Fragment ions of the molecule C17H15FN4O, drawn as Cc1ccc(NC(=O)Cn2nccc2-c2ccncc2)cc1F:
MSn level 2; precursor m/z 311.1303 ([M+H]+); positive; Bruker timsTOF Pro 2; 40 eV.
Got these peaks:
Product m/z,Abund
158.0720,100
311.1309,22
186.0668,7
146.0717,7
131.0621,3
130.0659,3
